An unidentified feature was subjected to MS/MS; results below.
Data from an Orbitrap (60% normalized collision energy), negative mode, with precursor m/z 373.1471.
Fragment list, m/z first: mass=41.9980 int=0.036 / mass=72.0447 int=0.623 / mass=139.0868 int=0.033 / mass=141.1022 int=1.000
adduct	[M+Cl]-
formula	C16H26N4O2S
smiles	CNC(=O)C1CCCN(C(=O)Nc2sc(C)nc2CC(C)C)C1
